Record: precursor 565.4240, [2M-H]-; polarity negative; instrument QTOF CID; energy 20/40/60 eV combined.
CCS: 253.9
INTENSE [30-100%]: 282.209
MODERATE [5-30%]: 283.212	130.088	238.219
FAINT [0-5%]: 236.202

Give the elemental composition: C16H29NO3
Best-matching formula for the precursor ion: C32H57N2O6-
MS2 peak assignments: 282.209 C16H28NO3-; 238.219 C15H28NO-; 130.088 C6H12NO2-
Resolved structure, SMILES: CC(C)CC(NC(=O)C1CCC(C(C)C)CC1)C(=O)O
